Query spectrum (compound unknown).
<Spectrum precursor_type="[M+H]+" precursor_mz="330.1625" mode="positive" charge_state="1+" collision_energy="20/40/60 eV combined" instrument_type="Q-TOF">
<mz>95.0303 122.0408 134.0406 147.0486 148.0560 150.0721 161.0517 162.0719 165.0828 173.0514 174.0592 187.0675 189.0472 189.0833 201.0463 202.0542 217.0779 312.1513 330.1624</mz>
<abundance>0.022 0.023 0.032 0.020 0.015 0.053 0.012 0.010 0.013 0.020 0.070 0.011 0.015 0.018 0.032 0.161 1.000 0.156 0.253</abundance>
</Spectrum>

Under [M+H]+, neutral M equals 330.1625 - 1.0073 = 329.1552 Da.
Elemental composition C18H20FN3O2 (+3.9 ppm, RDBE 10), picked from 41 formulas within 10 ppm.
Interpretation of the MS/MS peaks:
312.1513 C18H19FN3O+, loss of water (H2O)
217.0779 C12H10FN2O+, loss of C6H11NO
202.0542 C11H7FN2O+, loss of C7H14NO
201.0463 C11H6FN2O+, loss of C7H15NO
174.0592 C10H7FN2+, loss of C8H14NO2
Result: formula C18H20FN3O2, SMILES CCc1c(C(=O)N2CC(O)C3(CC3)C2)cnn1-c1ccc(F)cc1
